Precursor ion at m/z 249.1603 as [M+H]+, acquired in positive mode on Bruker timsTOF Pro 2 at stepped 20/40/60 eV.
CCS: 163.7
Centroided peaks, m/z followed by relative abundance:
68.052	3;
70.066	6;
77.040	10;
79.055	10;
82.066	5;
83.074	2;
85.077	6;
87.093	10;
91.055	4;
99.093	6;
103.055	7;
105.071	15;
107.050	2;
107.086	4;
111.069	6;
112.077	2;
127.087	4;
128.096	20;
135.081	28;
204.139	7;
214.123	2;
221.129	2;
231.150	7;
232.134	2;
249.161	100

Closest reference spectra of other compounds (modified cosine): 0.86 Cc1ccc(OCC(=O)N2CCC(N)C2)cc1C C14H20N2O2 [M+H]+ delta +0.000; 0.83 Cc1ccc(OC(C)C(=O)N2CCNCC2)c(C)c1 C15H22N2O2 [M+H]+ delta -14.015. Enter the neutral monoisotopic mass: 248.1525. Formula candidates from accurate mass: C14H20N2O2 (+2.2 ppm), C12H25O3P (-4.5 ppm), C7H17FN8O (+8.4 ppm); 7 CHNOPSFCl formulas within 10 ppm. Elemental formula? C14H20N2O2. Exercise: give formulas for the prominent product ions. 135.081 C9H11O+; 128.096 C6H12N2O+; 105.071 C8H9+; 87.093 C4H11N2+; 79.055 C6H7+. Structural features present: amide; primary amine; benzene ring; pyrrolidine. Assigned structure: CCc1ccc(OCC(=O)N2CCC(N)C2)cc1.
